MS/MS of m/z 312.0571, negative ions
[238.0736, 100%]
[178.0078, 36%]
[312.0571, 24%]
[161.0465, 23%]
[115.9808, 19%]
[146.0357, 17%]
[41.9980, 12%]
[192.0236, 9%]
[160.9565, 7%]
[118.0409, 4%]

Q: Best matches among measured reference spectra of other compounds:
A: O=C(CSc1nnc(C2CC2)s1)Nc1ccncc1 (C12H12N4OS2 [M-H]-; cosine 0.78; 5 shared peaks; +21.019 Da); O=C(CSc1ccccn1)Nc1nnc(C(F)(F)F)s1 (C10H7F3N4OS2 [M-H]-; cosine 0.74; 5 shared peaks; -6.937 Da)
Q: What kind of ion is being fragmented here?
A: [M-H]-
Q: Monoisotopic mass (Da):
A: 313.0633
Q: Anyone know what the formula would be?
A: C14H11N5O2S
Q: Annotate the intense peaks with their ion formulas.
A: 178.0078 C7H4N3OS-; 146.0357 C7H4N3O-; 41.9980 CNO-
Q: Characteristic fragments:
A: 41.9980 = cyanate
Q: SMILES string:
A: O=C(CSc1nnc(-c2cccnc2)o1)Nc1ccccn1
Q: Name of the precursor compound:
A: N-(2-pyridinyl)-2-[[5-(3-pyridinyl)-1,3,4-oxadiazol-2-yl]thio]acetamide
Q: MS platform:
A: Orbitrap ID-X
Q: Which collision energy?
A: NCE 20
